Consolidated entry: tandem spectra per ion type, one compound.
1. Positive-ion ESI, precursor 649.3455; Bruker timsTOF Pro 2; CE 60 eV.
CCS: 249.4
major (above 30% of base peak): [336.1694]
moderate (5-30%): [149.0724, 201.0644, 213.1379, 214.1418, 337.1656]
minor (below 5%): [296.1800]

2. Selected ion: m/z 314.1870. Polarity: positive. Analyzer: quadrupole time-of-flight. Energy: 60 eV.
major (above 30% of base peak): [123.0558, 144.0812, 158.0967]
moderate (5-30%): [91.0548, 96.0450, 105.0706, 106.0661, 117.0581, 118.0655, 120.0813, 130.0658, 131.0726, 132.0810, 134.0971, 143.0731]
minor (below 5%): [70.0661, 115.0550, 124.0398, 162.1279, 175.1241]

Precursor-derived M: 313.1781 from 649.3455 as [2M+Na]+, 313.1797 from 314.1870 as [M+H]+.
Question: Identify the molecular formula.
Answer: C18H23N3O2
Question: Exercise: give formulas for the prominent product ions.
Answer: from the [M+H]+ precursor, 158.0967 C11H12N+, 144.0812 C10H10N+, 131.0726 C9H9N+, 123.0558 C6H7N2O+, 96.0450 C5H6NO+
Question: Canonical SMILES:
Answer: CCC1CN(C)c2ccccc2CN1C(=O)Cc1cc(C)on1
